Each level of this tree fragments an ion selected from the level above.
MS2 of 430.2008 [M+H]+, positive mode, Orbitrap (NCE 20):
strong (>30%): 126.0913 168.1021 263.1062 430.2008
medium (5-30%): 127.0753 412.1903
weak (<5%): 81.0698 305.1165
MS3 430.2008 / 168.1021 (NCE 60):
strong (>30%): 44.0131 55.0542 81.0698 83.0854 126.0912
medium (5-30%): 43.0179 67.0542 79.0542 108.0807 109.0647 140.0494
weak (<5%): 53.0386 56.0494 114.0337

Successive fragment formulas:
C22H29ClN5O2+, minus C13H15ClN4 gives C9H14NO2+
Which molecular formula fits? C22H28ClN5O2. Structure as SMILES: CC(=O)NC1CCCC(C(=O)Nc2cc(-c3cnn4c3CC(C)(C)C4)c(Cl)cn2)C1.
